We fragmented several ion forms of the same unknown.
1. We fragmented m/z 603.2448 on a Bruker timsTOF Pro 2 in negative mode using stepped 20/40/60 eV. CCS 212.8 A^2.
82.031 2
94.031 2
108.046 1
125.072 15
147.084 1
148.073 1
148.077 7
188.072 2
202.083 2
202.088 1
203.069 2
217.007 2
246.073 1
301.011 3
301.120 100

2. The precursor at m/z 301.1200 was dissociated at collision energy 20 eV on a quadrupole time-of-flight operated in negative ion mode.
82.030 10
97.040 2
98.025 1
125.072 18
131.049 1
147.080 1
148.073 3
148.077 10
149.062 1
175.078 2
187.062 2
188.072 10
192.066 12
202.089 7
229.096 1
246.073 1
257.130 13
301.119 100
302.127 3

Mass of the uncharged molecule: 302.1260 from 603.2448 as [2M-H]-; 302.1273 from 301.1200 as [M-H]-.
FORMULA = C16H18N2O4
FRAGMENTS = from the [M-H]- precursor, 257.130 C15H17N2O2-; 192.066 C10H10NO3-; 148.077 C9H10NO-; 125.072 C6H9N2O-; 82.030 C4H4NO-
SMILES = CCc1cc(CNC(=O)CCc2ccc(C(=O)O)cc2)on1
